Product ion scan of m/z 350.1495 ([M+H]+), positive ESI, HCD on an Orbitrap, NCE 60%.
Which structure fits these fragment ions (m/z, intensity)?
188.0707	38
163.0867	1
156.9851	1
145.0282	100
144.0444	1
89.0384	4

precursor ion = C20H20N3O3+
formula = C20H19N3O3
rdbe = 13
smiles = Cc1nn(CCNC(=O)c2cc3ccccc3o2)c(C)c1-c1ccco1
